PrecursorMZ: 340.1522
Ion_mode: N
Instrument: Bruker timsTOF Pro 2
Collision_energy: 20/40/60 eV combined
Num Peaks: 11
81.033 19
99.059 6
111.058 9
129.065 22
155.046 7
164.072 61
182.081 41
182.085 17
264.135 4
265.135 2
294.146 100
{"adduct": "[M+HCOO]-", "formula": "C14H21N3O4", "smiles": "CCc1noc(CC)c1CC(=O)N1CCOCC1C(N)=O"}
